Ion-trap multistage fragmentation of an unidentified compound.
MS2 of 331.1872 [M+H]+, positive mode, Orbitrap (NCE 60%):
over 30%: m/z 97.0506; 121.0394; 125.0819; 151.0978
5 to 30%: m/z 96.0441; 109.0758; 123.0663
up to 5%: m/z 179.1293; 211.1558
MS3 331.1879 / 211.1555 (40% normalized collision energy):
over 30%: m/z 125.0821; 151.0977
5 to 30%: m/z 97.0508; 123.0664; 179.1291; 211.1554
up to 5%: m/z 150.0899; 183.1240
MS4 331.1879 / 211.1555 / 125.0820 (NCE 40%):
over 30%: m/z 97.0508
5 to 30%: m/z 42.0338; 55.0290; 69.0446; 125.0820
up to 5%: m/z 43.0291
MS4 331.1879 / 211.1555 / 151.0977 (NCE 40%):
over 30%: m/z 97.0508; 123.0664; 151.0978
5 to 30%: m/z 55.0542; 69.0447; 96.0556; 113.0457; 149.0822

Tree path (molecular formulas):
C16H23N6O2+, minus C6H4N2O gives C10H19N4O+, minus C5H10O gives C5H9N4+
C16H23N6O2+, minus C6H4N2O gives C10H19N4O+, minus C3H8O gives C7H11N4+
FORMULA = C16H22N6O2
SMILES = CCn1c(C(=O)Nc2ccccn2)nnc1N1CCC(OC)CC1
